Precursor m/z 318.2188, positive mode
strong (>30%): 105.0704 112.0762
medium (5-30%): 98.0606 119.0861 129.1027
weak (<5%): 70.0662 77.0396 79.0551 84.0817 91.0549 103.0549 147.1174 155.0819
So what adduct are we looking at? [M+H]+
Which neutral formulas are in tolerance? C11H27N9S (+1.6 ppm), C18H27N3O2 (+3.8 ppm), C13H28ClN7 (+6.5 ppm), C23H27N (-8.9 ppm); 13 CHNOPSFCl formulas within 10 ppm
Which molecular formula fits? C18H27N3O2
Which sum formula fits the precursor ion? C18H28N3O2+
Interpreted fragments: 129.1027 C6H13N2O+; 119.0861 C9H11+; 112.0762 C6H10NO+; 105.0704 C8H9+; 98.0606 C5H8NO+
From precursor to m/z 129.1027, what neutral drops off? C12H15NO
Structurally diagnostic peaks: 84.0817 = tetrahydropyridinium (piperidine type), 77.0396 = phenyl
Give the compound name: 1-(1-methyl-6-oxopiperidin-3-yl)-3-{[2-(2-methylpropyl)phenyl]methyl}urea
Canonical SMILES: c1ccc(CC(C)C)c(CNC(=O)NC2CCC(=O)N(C)C2)c1
Instrument: Bruker timsTOF Pro 2
Collision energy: 40 eV
